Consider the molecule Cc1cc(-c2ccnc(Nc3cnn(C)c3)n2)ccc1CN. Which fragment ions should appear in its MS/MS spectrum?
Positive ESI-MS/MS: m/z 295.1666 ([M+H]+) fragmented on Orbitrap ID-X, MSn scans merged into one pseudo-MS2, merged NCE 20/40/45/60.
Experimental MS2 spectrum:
156.0807	5
168.0681	4	C11H8N2+
183.0916	10	C12H11N2+
198.1026	16	C12H12N3+
201.1022	3
210.1025	17
211.1104	3
223.1103	3
225.1136	4
227.1291	5
237.1134	11
249.1134	3	C15H13N4+
251.1290	12
266.1400	8	C15H16N5+
278.1400	28	C16H16N5+
295.1667	100	C16H19N6+
